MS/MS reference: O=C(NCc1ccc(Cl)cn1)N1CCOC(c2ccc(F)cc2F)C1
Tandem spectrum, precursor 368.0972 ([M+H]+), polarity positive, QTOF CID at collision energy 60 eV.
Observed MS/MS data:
70.0295,2 C3H4NO+|90.0341,13 C6H4N+|99.0000,10|109.0455,3|126.0108,100|127.0357,6 C7H5F2+
Collision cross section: 186.2
